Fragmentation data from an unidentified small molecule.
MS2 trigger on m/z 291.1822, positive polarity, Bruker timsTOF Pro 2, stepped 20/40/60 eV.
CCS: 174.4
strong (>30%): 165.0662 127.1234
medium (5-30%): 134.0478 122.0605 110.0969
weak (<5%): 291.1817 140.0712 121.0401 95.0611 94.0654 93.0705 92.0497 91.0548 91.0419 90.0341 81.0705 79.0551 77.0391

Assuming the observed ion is [M+H]+, M is 291.1822 - 1.0073 = 290.1749 Da.
My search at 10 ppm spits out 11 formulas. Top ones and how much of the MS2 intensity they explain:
C8H22N10S -0.1 ppm, 35%
C15H22N4O2 +2.2 ppm, 99%
C8H19FN10O +7.5 ppm, 51%
The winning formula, C15H22N4O2, shows a +2.2 ppm deviation and RDBE 7.
MS2 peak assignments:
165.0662 C8H9N2O2+, loss of C7H14N2
134.0478 C7H6N2O+, loss of C8H17N2O
127.1234 C7H15N2+, loss of C8H8N2O2
122.0605 C7H8NO+, loss of C8H15N3O
110.0969 C7H12N+, loss of C8H11N3O2
Observed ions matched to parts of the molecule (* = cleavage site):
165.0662 *C(=O)Nc1cc(COC)ccn1
134.0478 *Cc1ccnc(NC(*)=O)c1
127.1234 *N1CC(N)C2(CCC2)C1
122.0605 *c1cc(COC)ccn1
The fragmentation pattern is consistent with COCc1ccnc(NC(=O)N2CC(N)C3(CCC3)C2)c1, formula C15H22N4O2.
